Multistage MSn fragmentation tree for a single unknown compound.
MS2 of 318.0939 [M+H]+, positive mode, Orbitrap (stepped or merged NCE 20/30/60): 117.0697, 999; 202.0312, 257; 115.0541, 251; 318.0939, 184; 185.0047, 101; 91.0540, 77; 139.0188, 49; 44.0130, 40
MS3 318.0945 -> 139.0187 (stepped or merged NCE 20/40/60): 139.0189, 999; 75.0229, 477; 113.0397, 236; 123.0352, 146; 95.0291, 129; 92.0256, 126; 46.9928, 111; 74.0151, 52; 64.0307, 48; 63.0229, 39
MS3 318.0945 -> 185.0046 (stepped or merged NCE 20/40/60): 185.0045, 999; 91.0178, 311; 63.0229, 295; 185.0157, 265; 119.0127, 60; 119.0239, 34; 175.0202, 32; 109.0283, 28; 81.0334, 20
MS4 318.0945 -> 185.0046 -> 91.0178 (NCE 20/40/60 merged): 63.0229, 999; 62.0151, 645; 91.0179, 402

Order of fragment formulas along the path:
C17H14F2NO3+ -(C10H10FNO)-> C7H4FO2+
C17H14F2NO3+ -(C9H11N)-> C8H3F2O3+ -(C2F2O2)-> C6H3O+
Formula: C17H13F2NO3
Smiles: O=C(NC1Cc2ccccc2C1)c1ccc2c(c1)OC(F)(F)O2
